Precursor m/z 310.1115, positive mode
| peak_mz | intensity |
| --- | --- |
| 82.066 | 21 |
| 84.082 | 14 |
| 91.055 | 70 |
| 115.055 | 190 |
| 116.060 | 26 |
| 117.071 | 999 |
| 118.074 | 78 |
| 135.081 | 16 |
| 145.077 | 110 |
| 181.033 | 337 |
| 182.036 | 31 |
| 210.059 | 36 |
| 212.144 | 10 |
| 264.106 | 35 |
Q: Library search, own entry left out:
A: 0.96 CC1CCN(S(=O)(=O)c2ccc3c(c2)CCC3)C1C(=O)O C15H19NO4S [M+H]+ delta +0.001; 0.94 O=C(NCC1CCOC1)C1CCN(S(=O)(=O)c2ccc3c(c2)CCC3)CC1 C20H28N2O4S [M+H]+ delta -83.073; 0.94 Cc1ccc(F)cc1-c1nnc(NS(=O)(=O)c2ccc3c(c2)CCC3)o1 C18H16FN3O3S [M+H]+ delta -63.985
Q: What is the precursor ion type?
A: [M+H]+
Q: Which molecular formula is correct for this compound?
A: C15H19NO4S
Q: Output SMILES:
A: O=C(O)C1CCCN(S(=O)(=O)c2ccc3c(c2)CCC3)C1
Q: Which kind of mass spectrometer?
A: Bruker timsTOF Pro 2
Q: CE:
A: 40 eV
Q: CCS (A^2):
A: 166.2
